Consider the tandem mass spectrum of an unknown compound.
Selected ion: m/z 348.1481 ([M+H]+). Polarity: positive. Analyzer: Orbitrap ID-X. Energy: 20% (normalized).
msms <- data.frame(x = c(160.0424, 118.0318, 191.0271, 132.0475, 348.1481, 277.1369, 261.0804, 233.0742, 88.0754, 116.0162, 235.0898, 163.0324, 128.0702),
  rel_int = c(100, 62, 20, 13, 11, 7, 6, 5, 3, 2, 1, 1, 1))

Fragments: 261.0804 C12H13N4OS+; 160.0424 C6H10NO2S+; 132.0475 C5H10NOS+; 118.0318 C4H8NOS+
Formula: C16H21N5O2S
Smiles: CC(C)c1ccc(-n2nnnc2SCC(=O)N2CCOCC2)cc1
